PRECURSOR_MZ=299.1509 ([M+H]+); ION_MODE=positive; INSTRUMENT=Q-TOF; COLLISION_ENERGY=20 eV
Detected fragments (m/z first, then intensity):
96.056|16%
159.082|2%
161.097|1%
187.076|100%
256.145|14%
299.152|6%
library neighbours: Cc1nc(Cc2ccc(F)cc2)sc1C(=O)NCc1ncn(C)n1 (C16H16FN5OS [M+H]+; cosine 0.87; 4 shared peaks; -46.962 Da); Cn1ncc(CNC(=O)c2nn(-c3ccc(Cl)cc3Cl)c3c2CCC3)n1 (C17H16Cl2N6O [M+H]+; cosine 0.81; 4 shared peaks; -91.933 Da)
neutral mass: 298.1430
formula: C16H18N4O2
fragments: 187.076 C12H11O2+, 96.056 C4H6N3+
smiles: Cc1ccc(C)c2c(C)c(C(=O)NCc3cnn(C)n3)oc12
